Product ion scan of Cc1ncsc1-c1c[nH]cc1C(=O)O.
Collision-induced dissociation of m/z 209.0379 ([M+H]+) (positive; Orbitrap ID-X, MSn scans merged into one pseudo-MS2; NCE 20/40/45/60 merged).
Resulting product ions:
65.038 <80> 68.979 <47>[C3HS+] 70.995 <29> 92.049 <51> 94.029 <29>[C5H4NO+] 94.065 <92> 104.049 <29> 105.057 <31> 109.011 <69> 119.060 <66> 120.044 <156> 136.022 <260> 138.037 <46> 163.032 <108>[C8H7N2S+] 164.016 <193> 165.048 <148>[C8H9N2S+] 191.027 <243>[C9H7N2OS+] 209.038 <1000>[C9H9N2O2S+]
